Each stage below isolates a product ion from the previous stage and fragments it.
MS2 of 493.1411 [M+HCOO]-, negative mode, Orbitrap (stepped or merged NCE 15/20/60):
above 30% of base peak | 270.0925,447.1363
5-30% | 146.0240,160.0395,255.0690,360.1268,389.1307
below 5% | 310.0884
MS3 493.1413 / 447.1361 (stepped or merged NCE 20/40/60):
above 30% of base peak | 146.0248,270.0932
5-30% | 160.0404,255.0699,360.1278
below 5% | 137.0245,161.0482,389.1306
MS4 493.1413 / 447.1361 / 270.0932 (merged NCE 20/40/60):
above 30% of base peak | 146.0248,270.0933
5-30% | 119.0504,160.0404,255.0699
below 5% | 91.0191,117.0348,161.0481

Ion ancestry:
C26H22FN2O7-, minus CH2O2 gives C25H20FN2O5-, minus C9H7NO3 gives C16H13FNO2-
Q: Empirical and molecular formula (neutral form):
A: C25H21FN2O5
Q: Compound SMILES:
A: O=C(COc1cccc2c1CCN(Cc1ccc(F)cc1)C2=O)Nc1ccc2c(c1)OCO2
